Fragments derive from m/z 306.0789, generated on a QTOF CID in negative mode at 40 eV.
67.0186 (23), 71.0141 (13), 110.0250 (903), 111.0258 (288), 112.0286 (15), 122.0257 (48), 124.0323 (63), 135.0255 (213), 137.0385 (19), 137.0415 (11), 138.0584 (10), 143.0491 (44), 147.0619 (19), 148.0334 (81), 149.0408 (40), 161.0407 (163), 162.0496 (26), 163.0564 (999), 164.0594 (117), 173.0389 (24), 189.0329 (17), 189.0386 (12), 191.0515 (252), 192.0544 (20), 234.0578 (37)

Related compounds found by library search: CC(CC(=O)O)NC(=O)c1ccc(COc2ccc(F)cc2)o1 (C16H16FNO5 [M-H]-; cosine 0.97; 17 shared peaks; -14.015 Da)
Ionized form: [M-H]-
Which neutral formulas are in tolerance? C15H14FNO5 (+1.9 ppm), C12H19Cl2N3O2 (+2.4 ppm), C6H13F4N7OS (+7.6 ppm); 51 CHNOPSFCl formulas within 10 ppm
MolecularFormula: C15H14FNO5
Fragment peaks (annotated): 234.0578 C12H9FNO3-; 191.0515 C11H8FO2-; 163.0564 C10H8FO-; 161.0407 C10H6FO-; 143.0491 C10H7O-; 124.0323 C10H4-; 110.0250 C5H4NO2-
Index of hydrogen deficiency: 9
What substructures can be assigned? carboxylic acid, amide, benzene ring, furan, aryl fluoride
Give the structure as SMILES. O=C(O)CCNC(=O)c1ccc(COc2ccc(F)cc2)o1
Give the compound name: 3-({5-[(4-fluorophenoxy)methyl]furan-2-yl}formamido)propanoic acid
